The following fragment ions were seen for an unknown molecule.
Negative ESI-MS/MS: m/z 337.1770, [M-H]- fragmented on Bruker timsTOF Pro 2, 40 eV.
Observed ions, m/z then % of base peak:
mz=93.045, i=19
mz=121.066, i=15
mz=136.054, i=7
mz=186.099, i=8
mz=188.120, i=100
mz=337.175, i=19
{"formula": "C18H22N6O", "smiles": "Cc1nnccc1C(=O)N1CC(c2nc(C3CC3)n[nH]2)C(C2CC2)C1", "name": "4-[(3R,4R)-3-cyclopropyl-4-(3-cyclopropyl-1H-1,2,4-triazol-5-yl)pyrrolidine-1-carbonyl]-3-methylpyridazine"}
